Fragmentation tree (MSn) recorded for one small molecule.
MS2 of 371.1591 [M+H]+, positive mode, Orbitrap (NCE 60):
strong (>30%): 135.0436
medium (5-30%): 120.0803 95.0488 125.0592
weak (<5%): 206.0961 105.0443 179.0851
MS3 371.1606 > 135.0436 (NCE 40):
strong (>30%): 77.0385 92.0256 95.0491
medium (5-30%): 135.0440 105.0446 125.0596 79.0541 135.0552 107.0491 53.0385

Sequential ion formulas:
C20H23N2O5+ -(C12H16N2O3)-> C8H7O2+
Candidate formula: C20H22N2O5
Canonical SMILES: N(CC(=O)NC(Cc1ccccc1)C(=O)OC)C(=O)c1ccc(OC)cc1
